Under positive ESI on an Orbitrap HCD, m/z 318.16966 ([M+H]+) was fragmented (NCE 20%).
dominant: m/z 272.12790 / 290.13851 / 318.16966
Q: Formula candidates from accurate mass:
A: C8H21F2N7O4 (+0.2 ppm), C18H23NO4 (-1.0 ppm), C13H23F4NO3 (+3.1 ppm), C9H22F3N7S (+4.5 ppm); 16 CHNOPSFCl formulas within 5 ppm
Q: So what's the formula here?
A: C18H23NO4
Q: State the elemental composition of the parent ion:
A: C18H24NO4+
Q: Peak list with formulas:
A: 290.13851 C16H20NO4+; 272.12790 C16H18NO3+
Q: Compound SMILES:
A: CCCCCCn1c(=O)c(C(=O)OCC)c(O)c2ccccc21
